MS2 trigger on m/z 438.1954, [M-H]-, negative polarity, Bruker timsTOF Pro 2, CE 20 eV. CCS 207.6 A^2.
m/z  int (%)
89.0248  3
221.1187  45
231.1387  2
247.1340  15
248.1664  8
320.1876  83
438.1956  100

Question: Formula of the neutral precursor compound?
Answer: C22H33NO6S
Question: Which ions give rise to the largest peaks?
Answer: 320.1876 C18H26NO4-, 248.1664 C15H22NO2-, 247.1340 C15H19O3-, 221.1187 C13H17O3-
Question: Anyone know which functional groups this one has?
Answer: ester, amide, sulfone, phenol, benzene ring
Question: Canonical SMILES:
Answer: O=S1(=O)CCC(N(CC)C(=O)C(C)OC(=O)c2cc(C(C)C)cc(C(C)C)c2O)C1
